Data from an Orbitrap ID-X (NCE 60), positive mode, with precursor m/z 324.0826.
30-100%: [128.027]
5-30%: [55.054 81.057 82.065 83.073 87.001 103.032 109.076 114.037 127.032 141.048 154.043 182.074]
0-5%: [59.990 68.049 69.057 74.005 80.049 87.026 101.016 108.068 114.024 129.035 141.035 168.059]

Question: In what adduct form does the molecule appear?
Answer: [M+H]+
Question: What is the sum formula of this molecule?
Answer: C14H17N3O2S2
Question: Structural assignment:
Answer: Cc1nsc(N2CCC(S(=O)(=O)c3ccccc3)CC2)n1
